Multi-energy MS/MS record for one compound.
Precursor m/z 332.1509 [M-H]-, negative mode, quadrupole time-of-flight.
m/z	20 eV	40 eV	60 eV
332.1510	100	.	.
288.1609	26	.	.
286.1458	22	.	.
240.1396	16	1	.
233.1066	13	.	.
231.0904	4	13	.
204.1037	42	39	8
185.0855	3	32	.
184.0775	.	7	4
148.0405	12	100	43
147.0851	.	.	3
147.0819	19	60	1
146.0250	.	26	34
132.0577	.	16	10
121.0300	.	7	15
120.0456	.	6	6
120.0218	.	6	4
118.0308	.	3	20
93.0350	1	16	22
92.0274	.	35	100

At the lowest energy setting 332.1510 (C18H22NO5-) is the base peak; at the highest, 92.0274 (C6H4O-) is.
Q: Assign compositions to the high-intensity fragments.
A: 288.1609 C17H22NO3-; 286.1458 C17H20NO3-; 240.1396 C16H18NO-; 233.1066 C13H15NO3-; 231.0904 C13H13NO3-; 204.1037 C12H14NO2-; 185.0855 C12H11NO-; 148.0405 C8H6NO2-
Q: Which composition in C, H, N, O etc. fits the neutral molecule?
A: C18H23NO5
Q: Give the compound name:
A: 2-{1-[4-(cyclopropylmethoxy)phenyl]-N-(oxan-4-yl)formamido}acetic acid
Q: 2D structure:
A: O=C(O)CN(C(=O)c1ccc(OCC2CC2)cc1)C1CCOCC1
